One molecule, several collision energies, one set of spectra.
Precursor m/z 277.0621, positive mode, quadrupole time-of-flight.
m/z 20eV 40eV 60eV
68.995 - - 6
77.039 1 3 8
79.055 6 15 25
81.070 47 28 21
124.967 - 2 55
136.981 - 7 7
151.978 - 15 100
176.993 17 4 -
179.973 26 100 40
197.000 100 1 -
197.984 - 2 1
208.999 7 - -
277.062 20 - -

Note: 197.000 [C5H4F3N2OS+] is the top peak at low CE, replaced by 151.978 [C4HF3NS+] once the energy is high.
- Ion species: [M+H-H2O]+
- From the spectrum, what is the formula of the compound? C11H13F3N2O2S
- Molecular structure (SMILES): O=C(NCC1(O)CCCC1)c1ncsc1C(F)(F)F
